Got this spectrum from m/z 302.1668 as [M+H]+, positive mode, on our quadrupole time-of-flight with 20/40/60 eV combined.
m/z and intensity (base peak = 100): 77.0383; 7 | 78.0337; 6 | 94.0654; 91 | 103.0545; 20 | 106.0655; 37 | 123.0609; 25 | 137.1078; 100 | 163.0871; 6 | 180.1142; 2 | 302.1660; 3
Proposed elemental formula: C17H20FN3O. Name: 1-[1-(4-fluorophenyl)ethyl]-3-methyl-3-[2-(pyridin-2-yl)ethyl]urea. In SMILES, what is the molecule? C(CN(C)C(=O)NC(C)c1ccc(F)cc1)c1ccccn1.
